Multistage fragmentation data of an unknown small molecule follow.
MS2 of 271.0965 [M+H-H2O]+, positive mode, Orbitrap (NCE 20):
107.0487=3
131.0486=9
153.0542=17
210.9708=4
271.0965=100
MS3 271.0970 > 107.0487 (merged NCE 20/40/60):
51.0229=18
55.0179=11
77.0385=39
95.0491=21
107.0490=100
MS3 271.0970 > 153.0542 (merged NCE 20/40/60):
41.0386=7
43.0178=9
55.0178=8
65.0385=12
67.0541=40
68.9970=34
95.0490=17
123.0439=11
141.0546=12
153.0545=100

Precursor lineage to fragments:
C16H15O4+ -(C9H8O3)-> C7H7O+
C16H15O4+ -(C8H6O)-> C8H9O3+
Write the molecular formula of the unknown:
C16H16O5
Best-matching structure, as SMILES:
COc1cc(O)cc(O)c1CCC(=O)c1ccc(O)cc1
Compound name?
Loureirin D
Organisms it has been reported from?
Dracaena cochinchinensis
